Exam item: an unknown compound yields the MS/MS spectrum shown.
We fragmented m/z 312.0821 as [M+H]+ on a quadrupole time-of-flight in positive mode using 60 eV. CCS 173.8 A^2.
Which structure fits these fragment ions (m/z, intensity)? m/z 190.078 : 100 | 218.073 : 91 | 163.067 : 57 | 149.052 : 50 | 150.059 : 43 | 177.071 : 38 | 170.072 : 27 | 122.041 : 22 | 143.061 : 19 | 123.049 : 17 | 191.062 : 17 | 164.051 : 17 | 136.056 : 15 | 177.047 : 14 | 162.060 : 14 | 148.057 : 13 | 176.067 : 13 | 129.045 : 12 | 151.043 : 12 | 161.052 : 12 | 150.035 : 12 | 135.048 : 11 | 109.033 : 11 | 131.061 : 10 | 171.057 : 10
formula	C13H14FN3O3S
smiles	CCS(=O)(=O)CC(=O)Nc1ccc(-n2cccn2)c(F)c1
